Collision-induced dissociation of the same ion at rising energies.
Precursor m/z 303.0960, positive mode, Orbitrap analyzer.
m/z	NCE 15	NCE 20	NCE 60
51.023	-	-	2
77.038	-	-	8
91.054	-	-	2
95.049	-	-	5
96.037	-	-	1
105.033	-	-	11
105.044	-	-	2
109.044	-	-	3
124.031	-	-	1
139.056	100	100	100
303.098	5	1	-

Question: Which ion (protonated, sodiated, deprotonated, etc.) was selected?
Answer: [M+H]+
Question: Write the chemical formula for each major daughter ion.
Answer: 139.056 C8H8FO+; 105.033 C7H5O+
Question: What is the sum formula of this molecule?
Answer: C16H15FN2OS
Question: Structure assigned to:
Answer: 2-[(3-fluoro-4-methoxybenzyl)sulfanyl]-1-methyl-1H-benzimidazole
Question: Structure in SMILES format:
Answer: COc1ccc(CSc2nc3ccccc3n2C)cc1F
